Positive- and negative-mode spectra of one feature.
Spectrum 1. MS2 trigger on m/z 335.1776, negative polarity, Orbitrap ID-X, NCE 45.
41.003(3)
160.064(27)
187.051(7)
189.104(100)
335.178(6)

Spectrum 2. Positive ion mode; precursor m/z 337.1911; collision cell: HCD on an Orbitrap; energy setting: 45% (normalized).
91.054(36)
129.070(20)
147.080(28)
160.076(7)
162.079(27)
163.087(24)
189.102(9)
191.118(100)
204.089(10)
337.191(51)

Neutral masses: 336.1849 from 335.1776 as [M-H]-; 336.1838 from 337.1911 as [M+H]+.
{"formula": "C21H24N2O2", "fragments": "from the [M+H]+ precursor, 191.118 C11H15N2O+, 163.087 C9H11N2O+, 162.079 C9H10N2O+, 147.080 C10H11O+, 91.054 C7H7+", "smiles": "CCN1C(=O)CCc2cc(NC(=O)CCCc3ccccc3)ccc21"}
